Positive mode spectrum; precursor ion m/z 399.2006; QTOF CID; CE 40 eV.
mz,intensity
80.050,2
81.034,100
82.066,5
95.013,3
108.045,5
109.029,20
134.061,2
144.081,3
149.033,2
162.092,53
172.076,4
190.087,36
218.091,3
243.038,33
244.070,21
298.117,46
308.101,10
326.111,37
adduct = [M+H]+
neutral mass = 398.1930
precursor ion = C19H26F3N4O2+
fragments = 326.111 C15H15F3N3O2+; 298.117 C14H15F3N3O+; 162.092 C10H12NO+
neutral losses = C4H11N (diethylamine) to 326.111
formula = C19H25F3N4O2
smiles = CCN(CC)Cc1ccc(C(=O)N2CCCC(n3ccc(C(F)(F)F)n3)C2)o1
